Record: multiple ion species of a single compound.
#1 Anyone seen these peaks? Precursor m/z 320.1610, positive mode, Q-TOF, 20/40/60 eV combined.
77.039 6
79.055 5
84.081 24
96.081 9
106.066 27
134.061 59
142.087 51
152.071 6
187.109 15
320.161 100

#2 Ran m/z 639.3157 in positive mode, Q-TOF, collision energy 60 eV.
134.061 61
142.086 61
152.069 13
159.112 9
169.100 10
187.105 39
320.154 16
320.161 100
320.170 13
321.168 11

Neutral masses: 319.1537 from 320.1610 as [M+H]+; 319.1542 from 639.3157 as [2M+H]+.
1. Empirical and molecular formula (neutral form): C16H21N3O4
2. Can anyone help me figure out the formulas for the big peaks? from the [2M+H]+ precursor, 320.161 C16H22N3O4+; 159.112 C7H15N2O2+; 152.069 C8H10NO2+; 142.086 C7H12NO2+; 134.061 C8H8NO+
3. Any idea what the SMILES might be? c1cc(C)ncc1CC(=O)NC1CCCCN(CC(=O)O)C1=O
